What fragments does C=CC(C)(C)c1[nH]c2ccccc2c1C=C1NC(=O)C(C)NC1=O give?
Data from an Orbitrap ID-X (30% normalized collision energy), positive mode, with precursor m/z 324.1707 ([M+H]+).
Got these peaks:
69.070 -- 30, 130.066 -- 3, 157.076 -- 3, 169.077 -- 3, 183.092 -- 4, 185.072 -- 15, 185.108 -- 4, 197.072 -- 3, 211.088 -- 2, 228.114 -- 4, 238.098 -- 3, 239.082 -- 5, 240.114 -- 4, 255.101 -- 15, 256.109 -- 100, 268.109 -- 26
